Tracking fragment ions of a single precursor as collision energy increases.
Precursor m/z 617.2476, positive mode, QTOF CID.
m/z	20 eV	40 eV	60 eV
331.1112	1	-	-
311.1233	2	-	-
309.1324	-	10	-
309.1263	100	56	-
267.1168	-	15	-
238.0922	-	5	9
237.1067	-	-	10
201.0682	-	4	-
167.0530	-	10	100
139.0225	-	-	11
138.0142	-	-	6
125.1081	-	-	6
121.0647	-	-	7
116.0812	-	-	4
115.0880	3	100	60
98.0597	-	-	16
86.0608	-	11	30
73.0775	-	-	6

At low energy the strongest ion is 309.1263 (C15H21N2O3S+), but at high energy 167.0530 (C9H11OS+) outgrows it.
Question: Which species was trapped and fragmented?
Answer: [2M+H]+
Question: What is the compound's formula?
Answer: C15H20N2O3S
Question: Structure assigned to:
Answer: 1-{2-[(4-methoxyphenyl)sulfanyl]propanoyl}-1,4-diazepan-5-one
Question: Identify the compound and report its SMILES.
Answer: COc1ccc(SC(C)C(=O)N2CCNC(=O)CC2)cc1
